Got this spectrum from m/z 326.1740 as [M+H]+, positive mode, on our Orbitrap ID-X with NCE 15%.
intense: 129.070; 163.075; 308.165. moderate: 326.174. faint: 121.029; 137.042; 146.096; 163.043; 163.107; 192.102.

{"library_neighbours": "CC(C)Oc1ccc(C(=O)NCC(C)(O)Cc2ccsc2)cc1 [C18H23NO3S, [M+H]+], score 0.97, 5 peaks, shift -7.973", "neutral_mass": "325.1678", "candidate_formulas": "C13H28FN3OS2 (+2.9 ppm), C20H23NO3 (-3.3 ppm), C14H28ClNO5 (+3.5 ppm), C11H25FN5O3P (-3.6 ppm); 16 CHNOPSFCl formulas within 5 ppm", "formula": "C20H23NO3", "precursor_ion": "C20H24NO3+", "fragments": "308.165 C20H22NO2+, 192.102 C11H14NO2+, 163.075 C10H11O2+, 146.096 C10H12N+, 129.070 C10H9+, 121.029 C7H5O2+", "smiles": "CC(C)Oc1ccc(C(=O)NCC2(O)Cc3ccccc3C2)cc1"}
